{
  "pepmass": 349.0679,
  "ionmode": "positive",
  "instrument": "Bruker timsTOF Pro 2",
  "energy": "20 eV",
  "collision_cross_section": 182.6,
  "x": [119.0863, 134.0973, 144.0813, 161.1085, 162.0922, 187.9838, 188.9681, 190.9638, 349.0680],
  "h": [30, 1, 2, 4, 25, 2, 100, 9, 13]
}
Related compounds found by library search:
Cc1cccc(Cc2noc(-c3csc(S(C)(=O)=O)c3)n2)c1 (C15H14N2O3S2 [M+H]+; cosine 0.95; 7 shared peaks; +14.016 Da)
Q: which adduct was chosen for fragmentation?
[M+H]+
Candidate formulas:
C16H16N2O3S2 (+1.1 ppm), C10H22Cl2N4OS2 (-1.7 ppm), C11H16F3O7P (+5.9 ppm); 125 CHNOPSFCl formulas within 10 ppm
Neutral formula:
C16H16N2O3S2
Anyone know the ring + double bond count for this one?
10
Predicted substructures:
sulfone, benzene ring, thiophene
Name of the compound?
3-[(2,5-dimethylphenyl)methyl]-5-(5-methanesulfonylthiophen-3-yl)-1,2,4-oxadiazole
Structure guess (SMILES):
C(c1noc(-c2csc(S(C)(=O)=O)c2)n1)c1cc(C)ccc1C
